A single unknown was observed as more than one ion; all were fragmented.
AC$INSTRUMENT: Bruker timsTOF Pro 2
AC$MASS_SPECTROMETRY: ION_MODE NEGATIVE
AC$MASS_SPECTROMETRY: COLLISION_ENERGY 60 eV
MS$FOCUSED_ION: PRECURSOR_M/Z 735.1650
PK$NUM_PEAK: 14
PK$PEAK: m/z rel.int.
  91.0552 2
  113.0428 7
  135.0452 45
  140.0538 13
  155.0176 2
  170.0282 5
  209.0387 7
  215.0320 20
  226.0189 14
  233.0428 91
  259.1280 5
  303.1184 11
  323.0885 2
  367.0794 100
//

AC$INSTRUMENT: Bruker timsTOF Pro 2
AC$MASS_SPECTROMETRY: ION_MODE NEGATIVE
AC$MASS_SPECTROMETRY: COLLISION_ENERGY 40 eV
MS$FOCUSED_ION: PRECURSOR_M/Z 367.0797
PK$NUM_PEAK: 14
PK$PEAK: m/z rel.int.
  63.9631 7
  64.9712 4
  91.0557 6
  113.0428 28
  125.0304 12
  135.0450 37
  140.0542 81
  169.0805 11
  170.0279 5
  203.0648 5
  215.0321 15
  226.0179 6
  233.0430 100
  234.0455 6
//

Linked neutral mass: 368.0861 from 735.1650 as [2M-H]-; 368.0870 from 367.0797 as [M-H]-
Question: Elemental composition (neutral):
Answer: C16H20N2O4S2
Question: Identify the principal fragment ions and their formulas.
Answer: from the [M-H]- precursor, 215.0321 C8H11N2OS2-, 140.0542 C7H10NS-, 135.0450 C8H7O2-, 125.0304 C6H7NS-, 113.0428 C6H9S-
Question: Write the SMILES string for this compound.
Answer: CC(C)(C)c1csc(CNS(=O)(=O)Cc2ccc(C(=O)O)cc2)n1
